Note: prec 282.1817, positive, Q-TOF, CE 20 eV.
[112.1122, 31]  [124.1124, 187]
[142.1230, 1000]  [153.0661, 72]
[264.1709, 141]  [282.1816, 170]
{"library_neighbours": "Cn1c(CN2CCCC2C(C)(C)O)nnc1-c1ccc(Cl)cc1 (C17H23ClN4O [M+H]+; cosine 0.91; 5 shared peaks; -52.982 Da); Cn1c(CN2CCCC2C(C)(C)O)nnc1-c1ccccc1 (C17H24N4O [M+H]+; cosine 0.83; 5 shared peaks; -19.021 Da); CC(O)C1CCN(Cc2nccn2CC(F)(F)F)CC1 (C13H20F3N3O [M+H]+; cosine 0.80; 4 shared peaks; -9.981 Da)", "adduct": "[M+H]+", "candidate_formulas": "C14H23N3O3 (+1.7 ppm), C13H28ClNO3 (-4.8 ppm), C8H24N7O2P (+5.4 ppm); 10 CHNOPSFCl formulas within 10 ppm", "formula": "C14H23N3O3", "smiles": "Cc1cc(NC(=O)CCN(C)CC2(O)CCCC2)no1"}
